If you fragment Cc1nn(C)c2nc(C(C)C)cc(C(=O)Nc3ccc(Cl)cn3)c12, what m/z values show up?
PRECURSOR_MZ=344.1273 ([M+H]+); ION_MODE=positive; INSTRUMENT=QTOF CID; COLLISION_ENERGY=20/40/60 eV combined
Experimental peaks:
m/z: 344.1288; 326.1180; 316.1339; 300.1022; 190.1350; 188.1193; 174.1036; 146.0751
Rel. Int.: 100; 12; 19; 14; 10; 24; 19; 12
label: C17H19ClN5O+; C17H17ClN5+; C16H19ClN5+; C15H15ClN5+; C11H16N3+; -; -; -
CCS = 187.7
